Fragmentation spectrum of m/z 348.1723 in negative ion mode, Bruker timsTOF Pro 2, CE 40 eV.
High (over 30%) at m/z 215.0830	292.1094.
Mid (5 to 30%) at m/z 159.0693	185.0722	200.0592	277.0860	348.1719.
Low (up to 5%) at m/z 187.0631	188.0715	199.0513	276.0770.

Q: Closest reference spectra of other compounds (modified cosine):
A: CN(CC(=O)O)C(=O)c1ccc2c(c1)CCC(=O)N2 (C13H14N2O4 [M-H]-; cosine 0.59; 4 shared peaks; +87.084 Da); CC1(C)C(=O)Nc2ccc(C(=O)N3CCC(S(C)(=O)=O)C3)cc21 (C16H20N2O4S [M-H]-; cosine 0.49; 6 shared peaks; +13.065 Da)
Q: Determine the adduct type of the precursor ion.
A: [M-H]-
Q: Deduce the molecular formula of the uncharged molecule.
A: C21H23N3O2
Q: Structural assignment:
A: CC1(C)C(=O)Nc2ccc(C(=O)N3CC(C)(C)C3c3cccnc3)cc21
